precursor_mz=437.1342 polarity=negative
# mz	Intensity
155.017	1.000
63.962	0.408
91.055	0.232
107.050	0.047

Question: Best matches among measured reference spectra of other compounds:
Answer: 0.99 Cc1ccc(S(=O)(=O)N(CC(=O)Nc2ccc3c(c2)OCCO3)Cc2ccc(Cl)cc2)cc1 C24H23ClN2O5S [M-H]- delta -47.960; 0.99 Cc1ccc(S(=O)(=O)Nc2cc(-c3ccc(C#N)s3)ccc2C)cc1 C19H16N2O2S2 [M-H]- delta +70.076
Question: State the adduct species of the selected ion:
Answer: [M-H]-
Question: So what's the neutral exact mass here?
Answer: 438.1413
Question: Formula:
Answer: C24H23FN2O3S
Question: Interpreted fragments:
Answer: 155.017 C7H7O2S-, 91.055 C7H7-, 63.962 O2S-
Question: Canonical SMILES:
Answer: Cc1ccc(S(=O)(=O)N2CCCc3cc(NC(=O)Cc4ccc(F)cc4)ccc32)cc1
Question: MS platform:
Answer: Orbitrap ID-X
Question: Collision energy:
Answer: NCE 60%
